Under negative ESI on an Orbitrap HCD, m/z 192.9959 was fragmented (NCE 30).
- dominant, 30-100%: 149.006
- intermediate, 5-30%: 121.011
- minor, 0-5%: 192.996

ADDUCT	[M-H]-
NEUTRAL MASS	194.0038
FORMULA	C9H6O3S
FRAGMENTS	149.006 C8H5OS-, 121.011 C7H5S-
SMILES	O=C(O)c1cc(O)c2sccc2c1
